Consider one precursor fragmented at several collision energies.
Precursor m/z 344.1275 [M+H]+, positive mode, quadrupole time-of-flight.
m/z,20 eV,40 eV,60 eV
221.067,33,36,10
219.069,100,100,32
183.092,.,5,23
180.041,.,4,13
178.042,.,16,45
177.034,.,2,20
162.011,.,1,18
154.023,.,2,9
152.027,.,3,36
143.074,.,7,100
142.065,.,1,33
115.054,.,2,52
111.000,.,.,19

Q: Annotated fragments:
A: 219.069 C12H12ClN2+, 183.092 C12H11N2+, 111.000 C6H4Cl+
Q: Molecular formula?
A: C17H18ClN5O
Q: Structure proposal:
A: c1(C2CC2)nnc(NCc2c(C)nn(-c3ccc(Cl)cc3)c2C)o1
